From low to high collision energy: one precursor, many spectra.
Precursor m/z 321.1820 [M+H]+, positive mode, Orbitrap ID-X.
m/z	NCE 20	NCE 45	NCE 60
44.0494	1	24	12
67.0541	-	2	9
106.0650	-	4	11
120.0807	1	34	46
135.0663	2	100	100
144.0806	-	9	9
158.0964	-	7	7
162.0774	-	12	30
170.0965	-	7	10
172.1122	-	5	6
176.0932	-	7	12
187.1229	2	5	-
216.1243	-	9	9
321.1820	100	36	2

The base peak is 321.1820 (C18H21N6+) when the collision energy is low and 135.0663 (C6H7N4+) when it is high.
Fragments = 176.0932 C8H10N5+, 162.0774 C7H8N5+, 135.0663 C6H7N4+, 120.0807 C8H10N+, 106.0650 C7H8N+, 44.0494 C2H6N+
Formula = C18H20N6
Smiles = Cn1ncc2c(N3CC4CN(c5ccccc5)CC4C3)ncnc21
